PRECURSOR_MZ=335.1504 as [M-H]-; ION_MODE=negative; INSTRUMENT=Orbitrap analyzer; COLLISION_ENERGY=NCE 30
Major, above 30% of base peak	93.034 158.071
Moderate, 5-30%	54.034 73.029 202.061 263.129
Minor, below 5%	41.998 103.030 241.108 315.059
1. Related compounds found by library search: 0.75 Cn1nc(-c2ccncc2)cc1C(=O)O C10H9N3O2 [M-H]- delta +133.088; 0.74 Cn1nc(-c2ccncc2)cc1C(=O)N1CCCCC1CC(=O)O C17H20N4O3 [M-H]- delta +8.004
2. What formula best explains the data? C19H20N4O2
3. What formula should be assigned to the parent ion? C19H19N4O2-
4. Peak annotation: 158.071 C9H8N3-, 93.034 C6H5O-, 73.029 C3H5O2-
5. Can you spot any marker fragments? 41.998 = cyanate
6. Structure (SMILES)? CC(Oc1ccccc1)C(=O)NCc1cc(-c2ccncc2)nn1C
